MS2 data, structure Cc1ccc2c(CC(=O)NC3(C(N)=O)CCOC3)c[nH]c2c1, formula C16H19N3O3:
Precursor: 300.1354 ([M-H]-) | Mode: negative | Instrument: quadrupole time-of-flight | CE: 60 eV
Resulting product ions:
S, above 30% of base peak:
129.0671 [C5H9N2O2-]	142.0658 [C10H8N-]
M, 5-30%:
99.0571 [C4H7N2O-]	101.0359 [C3H5N2O2-]	130.0662 [C9H8N-]	144.0795	144.0819 [C10H10N-]
W, below 5%:
170.0598 [C11H8NO-]
CCS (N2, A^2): 169.3
